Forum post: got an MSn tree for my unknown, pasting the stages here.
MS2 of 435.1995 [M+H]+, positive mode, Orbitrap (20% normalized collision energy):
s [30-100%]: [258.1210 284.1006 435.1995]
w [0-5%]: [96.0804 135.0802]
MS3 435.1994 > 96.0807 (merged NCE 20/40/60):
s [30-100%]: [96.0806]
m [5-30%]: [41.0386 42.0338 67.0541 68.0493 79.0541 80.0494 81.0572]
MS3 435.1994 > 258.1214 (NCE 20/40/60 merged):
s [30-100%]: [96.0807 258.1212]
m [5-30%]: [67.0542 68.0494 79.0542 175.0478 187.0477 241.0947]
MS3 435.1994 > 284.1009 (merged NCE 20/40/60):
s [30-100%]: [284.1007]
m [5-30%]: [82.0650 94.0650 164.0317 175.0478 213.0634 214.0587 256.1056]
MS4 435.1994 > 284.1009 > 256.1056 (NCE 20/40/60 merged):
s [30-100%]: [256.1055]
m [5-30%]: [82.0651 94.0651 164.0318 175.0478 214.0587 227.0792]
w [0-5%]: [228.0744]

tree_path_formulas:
C22H26F3N4O2+ -(C16H16F3N3O2)-> C6H10N+
C22H26F3N4O2+ -(C10H11NO2)-> C12H15F3N3+
C22H26F3N4O2+ -(C9H13NO)-> C13H13F3N3O+ -(CO)-> C12H13F3N3+
Q: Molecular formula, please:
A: C22H25F3N4O2
Q: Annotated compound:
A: N-[2-(4-methoxyphenyl)ethyl]-5-[5-(trifluoromethyl)pyridin-2-yl]-octahydropyrrolo[3,4-b]pyrrole-1-carboxamide
Q: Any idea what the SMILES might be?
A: COc1ccc(CCNC(=O)N2CCC3CN(c4ccc(C(F)(F)F)cn4)CC32)cc1
